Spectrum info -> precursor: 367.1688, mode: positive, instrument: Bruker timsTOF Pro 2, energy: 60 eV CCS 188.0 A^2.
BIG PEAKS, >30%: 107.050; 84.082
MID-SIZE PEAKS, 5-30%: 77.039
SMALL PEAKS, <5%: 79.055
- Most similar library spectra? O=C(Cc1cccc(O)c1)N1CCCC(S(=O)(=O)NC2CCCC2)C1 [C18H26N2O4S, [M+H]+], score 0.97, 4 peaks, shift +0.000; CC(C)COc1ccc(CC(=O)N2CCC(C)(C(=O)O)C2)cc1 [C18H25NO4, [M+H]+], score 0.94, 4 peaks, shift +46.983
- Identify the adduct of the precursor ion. [M+H]+
- Formulas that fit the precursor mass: C18H26N2O4S (+0.5 ppm), C13H21F3N6O3 (-3.3 ppm), C20H27ClO4 (+4.7 ppm), C20H24F2O4 (-7.5 ppm); 75 CHNOPSFCl formulas within 10 ppm
- Top-ranked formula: C18H26N2O4S
- Putative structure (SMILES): O=C(Cc1ccc(O)cc1)N1CCCC(S(=O)(=O)NC2CCCC2)C1
